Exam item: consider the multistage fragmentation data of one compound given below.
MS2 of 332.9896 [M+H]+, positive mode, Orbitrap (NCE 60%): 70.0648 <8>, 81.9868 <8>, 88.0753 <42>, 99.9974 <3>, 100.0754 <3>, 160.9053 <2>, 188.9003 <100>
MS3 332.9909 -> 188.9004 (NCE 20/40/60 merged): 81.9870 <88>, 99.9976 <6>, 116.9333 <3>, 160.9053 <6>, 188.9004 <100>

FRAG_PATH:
C11H14BrN2O3S+ -(C6H12N2O2)-> C5H2BrOS+
1. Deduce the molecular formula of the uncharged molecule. C11H13BrN2O3S
2. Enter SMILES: O=C(NCC(=O)N1CCOCC1)c1csc(Br)c1
